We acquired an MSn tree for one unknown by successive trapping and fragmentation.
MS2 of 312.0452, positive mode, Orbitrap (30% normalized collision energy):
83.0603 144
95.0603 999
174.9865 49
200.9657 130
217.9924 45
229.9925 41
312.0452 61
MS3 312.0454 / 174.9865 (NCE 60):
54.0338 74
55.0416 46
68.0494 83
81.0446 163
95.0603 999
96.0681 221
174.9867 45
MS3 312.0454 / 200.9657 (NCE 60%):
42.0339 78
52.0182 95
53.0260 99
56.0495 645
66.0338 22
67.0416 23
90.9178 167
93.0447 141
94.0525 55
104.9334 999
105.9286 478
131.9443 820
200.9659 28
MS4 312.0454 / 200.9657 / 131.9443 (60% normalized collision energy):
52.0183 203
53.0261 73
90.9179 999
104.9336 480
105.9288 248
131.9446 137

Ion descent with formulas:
C11H15BrN5O+, minus C6H7N3O gives C5H8BrN2+
C11H15BrN5O+, minus C5H9N3 gives C6H6BrN2O+
Anyone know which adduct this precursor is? [M+H]+. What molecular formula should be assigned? C11H14BrN5O. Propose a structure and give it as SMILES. Cc1nn(C)c(C(=O)NCc2cnn(C)c2)c1Br.
